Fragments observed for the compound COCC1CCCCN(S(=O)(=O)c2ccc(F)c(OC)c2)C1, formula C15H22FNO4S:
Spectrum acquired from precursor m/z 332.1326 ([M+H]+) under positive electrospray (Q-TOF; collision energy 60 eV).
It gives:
    75.0236 : 19
    77.0393 : 51
    83.0737 : 18 = C5H9N+
    95.0296 : 100 = C6H4F+
    97.0454 : 15 = C6H6F+
    110.0166 : 61 = C6H3FO+
    110.0968 : 22 = C7H12N+
    125.0401 : 35 = C7H6FO+
Collision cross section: 169.7
